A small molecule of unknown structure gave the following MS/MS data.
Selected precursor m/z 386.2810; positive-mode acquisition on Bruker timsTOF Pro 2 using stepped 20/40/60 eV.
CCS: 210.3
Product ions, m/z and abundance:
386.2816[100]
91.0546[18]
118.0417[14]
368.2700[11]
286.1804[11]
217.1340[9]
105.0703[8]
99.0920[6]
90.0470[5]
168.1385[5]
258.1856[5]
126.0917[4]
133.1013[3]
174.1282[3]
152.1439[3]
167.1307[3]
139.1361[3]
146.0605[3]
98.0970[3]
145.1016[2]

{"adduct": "[M+H]+", "formula": "C23H35N3O2", "smiles": "CN1CCN(Cc2ccc(C(=O)N3CC(C)(C)OC4(CCCC4)C3)cc2)CC1"}
